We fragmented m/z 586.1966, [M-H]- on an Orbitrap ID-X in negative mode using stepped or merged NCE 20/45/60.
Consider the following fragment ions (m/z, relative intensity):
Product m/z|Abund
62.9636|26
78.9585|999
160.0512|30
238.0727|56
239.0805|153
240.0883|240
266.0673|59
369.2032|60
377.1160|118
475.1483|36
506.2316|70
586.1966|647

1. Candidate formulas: C33H34ClF4NS (+0.4 ppm), C29H34ClN3O8 (+0.7 ppm), C28H38Cl2F2N3O2P (-1.4 ppm), C26H31FN7O6P (-3.2 ppm); 307 CHNOPSFCl formulas within 5 ppm
2. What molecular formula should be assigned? C26H31FN7O6P
3. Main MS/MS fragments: 506.2316 C26H29FN7O3-; 475.1483 C20H24N6O6P-; 160.0512 C8H6N3O-; 78.9585 O3P-
4. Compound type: Benzodiazines
5. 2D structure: c1(Nc2cc(CC(=O)Nc3cccc(F)c3)[nH]n2)ncnc2cc(OCCCN(CC)CCOP(=O)(O)O)ccc12
6. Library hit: Barasertib
